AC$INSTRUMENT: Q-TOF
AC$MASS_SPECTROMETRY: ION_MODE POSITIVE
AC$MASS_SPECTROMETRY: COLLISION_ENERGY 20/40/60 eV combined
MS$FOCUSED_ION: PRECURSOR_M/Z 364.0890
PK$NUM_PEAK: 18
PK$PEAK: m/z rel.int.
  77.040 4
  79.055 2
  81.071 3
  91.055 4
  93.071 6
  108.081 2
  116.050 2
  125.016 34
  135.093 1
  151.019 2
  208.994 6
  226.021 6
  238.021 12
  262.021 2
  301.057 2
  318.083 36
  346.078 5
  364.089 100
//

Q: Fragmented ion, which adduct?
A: [M+H]+
Q: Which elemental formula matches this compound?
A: C17H18ClN3O2S
Q: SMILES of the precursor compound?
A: O=C(O)C12CCCC1CN(c1nnc(Cc3ccc(Cl)cc3)s1)C2
